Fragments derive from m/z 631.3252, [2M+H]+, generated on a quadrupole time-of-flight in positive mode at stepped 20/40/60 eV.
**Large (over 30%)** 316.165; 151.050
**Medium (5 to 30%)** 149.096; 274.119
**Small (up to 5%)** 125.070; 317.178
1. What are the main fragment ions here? 316.165 C17H22N3O3+, 151.050 C7H7N2O2+, 149.096 C10H13O+
2. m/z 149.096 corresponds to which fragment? C10H13O+
3. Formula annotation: C17H21N3O3
4. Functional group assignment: urea, benzene ring, pyridine
5. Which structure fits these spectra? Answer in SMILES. CC(C)Oc1cccc(CNC(=O)Nc2ccc(=O)n(C)c2)c1
